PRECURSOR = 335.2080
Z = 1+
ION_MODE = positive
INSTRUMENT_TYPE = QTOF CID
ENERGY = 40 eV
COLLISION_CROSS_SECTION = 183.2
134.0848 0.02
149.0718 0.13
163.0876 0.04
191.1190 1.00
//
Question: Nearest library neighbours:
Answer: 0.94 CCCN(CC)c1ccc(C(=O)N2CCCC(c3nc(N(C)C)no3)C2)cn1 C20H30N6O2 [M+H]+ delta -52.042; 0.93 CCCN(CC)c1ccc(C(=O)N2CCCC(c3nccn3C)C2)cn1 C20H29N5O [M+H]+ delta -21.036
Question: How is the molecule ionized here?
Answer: [M+H]+
Question: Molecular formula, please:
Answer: C17H26N4O3
Question: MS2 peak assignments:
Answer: 191.1190 C11H15N2O+, 163.0876 C9H11N2O+, 149.0718 C8H9N2O+
Question: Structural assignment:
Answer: CCCN(CC)c1ccc(C(=O)N2CC(OC)CC2C(N)=O)cn1
